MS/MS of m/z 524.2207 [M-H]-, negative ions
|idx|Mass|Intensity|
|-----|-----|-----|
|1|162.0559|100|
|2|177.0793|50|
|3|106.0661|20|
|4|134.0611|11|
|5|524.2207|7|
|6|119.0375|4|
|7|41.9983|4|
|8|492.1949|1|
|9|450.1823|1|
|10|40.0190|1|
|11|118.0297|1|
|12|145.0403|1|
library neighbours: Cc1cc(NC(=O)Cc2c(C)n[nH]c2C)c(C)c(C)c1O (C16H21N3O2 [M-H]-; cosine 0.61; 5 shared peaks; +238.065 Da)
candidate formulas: C14H40N9O6PS2 (-0.2 ppm), C18H39NO16 (+2.1 ppm), C31H31N3O5 (+3.1 ppm), C20H34ClF6N5O2 (-4.8 ppm); 157 CHNOPSFCl formulas within 5 ppm
formula: C31H31N3O5
fragments: 177.0793 C10H11NO2-, 162.0559 C9H8NO2-, 106.0661 C7H8N-
smiles: COc1ccc(C2Nc3ccccc3C(=O)N2Cc2ccco2)cc1COc1c(C)cc(NC(C)=O)cc1C
instrument: Orbitrap ID-X, MSn scans merged into one pseudo-MS2
collision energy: merged NCE 20/30/40/60
